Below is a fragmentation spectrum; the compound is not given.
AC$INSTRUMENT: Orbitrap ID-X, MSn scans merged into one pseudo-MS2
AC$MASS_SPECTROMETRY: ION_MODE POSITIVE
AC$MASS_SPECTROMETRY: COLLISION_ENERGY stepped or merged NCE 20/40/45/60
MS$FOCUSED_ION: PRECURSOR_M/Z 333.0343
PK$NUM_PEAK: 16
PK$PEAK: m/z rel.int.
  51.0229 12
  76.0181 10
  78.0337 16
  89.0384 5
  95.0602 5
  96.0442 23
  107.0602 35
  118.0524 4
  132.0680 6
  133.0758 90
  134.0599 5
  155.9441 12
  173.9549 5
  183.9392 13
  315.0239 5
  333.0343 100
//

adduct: [M+H]+
neutral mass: 332.0273
precursor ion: C14H14BrN4O+
formula: C14H13BrN4O
groups: amide, pyridine, aryl bromide
smiles: O=C(NC1CN(c2ccccn2)C1)c1cncc(Br)c1
name: 5-bromo-N-[1-(pyridin-2-yl)azetidin-3-yl]pyridine-3-carboxamide
